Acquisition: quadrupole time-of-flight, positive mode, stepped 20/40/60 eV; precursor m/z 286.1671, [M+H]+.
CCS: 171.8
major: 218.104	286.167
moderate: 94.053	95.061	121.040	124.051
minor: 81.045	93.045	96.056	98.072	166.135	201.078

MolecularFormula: C15H19N5O. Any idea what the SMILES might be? Cc1nnccc1C(=O)Nc1cnn(C2CCCC2)c1C. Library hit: N-(1-cyclopentyl-5-methyl-1H-pyrazol-4-yl)-3-methylpyridazine-4-carboxamide.
